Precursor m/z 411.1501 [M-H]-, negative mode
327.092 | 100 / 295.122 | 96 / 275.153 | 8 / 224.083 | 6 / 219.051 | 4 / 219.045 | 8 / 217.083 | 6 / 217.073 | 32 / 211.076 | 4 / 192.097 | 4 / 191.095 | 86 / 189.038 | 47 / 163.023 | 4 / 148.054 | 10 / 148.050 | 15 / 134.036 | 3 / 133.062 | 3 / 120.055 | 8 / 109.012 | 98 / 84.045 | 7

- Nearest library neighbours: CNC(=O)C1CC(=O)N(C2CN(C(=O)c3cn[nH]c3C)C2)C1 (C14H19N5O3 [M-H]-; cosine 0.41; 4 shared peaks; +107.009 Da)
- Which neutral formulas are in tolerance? C21H24N4O3S (+1.1 ppm), C23H22F2N2O3 (-6.0 ppm), C24H26FO3P (-7.2 ppm); 154 CHNOPSFCl formulas within 10 ppm
- Determine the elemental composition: C21H24N4O3S
- How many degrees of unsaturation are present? 12
- Putative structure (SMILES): C(Sc1ccccc1C(=O)Nc1ccc(N2CCNC(=O)C2)nc1)C1CCCO1
- Which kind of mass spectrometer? Bruker timsTOF Pro 2
- Which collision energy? 40 eV
- CCS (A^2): 206.0
